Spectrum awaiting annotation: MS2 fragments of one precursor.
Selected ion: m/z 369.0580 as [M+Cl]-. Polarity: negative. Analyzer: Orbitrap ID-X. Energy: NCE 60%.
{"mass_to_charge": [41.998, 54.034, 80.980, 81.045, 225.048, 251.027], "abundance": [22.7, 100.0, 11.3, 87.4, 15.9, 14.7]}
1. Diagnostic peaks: 41.998 = cyanate
2. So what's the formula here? C18H14N4OS
3. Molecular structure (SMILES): Cn1nccc1C(=O)Nc1ccc(-c2nc3ccccc3s2)cc1
